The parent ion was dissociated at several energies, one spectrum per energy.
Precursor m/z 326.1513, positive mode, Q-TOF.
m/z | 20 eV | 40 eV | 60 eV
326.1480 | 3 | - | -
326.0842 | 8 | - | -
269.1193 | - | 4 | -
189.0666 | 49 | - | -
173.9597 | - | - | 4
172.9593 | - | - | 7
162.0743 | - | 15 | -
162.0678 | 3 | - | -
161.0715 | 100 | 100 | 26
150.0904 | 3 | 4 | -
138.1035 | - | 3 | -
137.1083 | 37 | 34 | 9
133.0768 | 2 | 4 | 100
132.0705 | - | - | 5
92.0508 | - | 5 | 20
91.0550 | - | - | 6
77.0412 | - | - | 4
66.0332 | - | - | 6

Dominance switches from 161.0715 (C9H9N2O+) to 133.0768 (C8H9N2+) across the collision energy range.
Question: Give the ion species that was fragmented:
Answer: [M+H]+
Question: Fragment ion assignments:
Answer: 189.0666 C10H9N2O2+; 161.0715 C9H9N2O+; 133.0768 C8H9N2+; 92.0508 C6H6N+
Question: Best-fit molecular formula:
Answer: C18H19N3O3
Question: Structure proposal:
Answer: Cn1c(=O)n(CC(=O)Nc2ccc(CCO)cc2)c2ccccc21
